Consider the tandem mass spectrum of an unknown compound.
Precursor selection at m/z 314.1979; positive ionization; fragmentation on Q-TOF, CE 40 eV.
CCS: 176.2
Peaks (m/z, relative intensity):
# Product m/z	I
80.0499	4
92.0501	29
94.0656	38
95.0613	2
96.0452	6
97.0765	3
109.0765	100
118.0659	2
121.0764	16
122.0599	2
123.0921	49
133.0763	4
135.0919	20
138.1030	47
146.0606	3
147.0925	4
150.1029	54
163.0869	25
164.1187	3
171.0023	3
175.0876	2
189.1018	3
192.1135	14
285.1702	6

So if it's [M+H]+, the molecule itself is 314.1979 - 1.0073 = 313.1906 Da.
Within 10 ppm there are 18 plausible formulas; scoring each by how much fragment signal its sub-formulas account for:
C17H23N5O +1.2 ppm, 99%
C14H24FN5O2 -2.5 ppm, 96%
C15H28N3O2P -4.1 ppm, 96%
C14H27N5OS -9.6 ppm, 96%
In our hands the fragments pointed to C17H23N5O: +1.2 ppm, RDBE 9.
Reading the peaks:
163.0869 C9H11N2O+, loss of C8H13N3
150.1029 C8H12N3+, loss of C9H12N2O
138.1030 C7H12N3+, loss of C10H12N2O
135.0919 C8H11N2+, loss of C9H13N3O
123.0921 C7H11N2+, loss of C10H13N3O
121.0764 C7H9N2+, loss of C10H15N3O
109.0765 C6H9N2+, loss of C11H15N3O
94.0656 C6H8N+, loss of C11H16N4O
92.0501 C6H6N+, loss of C11H18N4O
Substructure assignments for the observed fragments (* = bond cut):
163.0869 *C(*)C(=O)N(C)Cc1cccnc1
138.1030 *NCC(*)c1cnn(C)c1C
123.0921 *N(C)Cc1cccnc1
121.0764 *N(C)Cc1cccnc1
It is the C17H23N5O compound drawn as Cc1c(C2CNCC2C(=O)N(C)Cc2cccnc2)cnn1C.
